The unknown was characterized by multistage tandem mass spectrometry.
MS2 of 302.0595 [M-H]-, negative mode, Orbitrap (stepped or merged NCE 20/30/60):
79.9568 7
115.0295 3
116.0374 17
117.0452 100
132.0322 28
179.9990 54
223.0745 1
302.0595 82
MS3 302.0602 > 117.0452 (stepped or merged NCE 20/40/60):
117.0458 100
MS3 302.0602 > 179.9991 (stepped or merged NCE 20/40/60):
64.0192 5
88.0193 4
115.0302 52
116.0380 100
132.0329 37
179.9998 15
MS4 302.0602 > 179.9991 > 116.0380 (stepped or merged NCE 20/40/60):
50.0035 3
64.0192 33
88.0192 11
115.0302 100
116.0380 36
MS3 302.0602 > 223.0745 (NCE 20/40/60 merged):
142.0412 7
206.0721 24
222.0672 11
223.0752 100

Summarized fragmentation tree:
C14H12N3O3S- -(C7H7NO3S)-> C7H5N2-
C14H12N3O3S- -(C7H8NO)-> C7H4N2O2S- -(O2S)-> C7H4N2-
formula	C14H13N3O3S
name	N-(2-methoxyphenyl)-1H-pyrrolo[2,3-b]pyridine-3-sulfonamide
smiles	COc1ccccc1NS(=O)(=O)c1c[nH]c2ncccc12
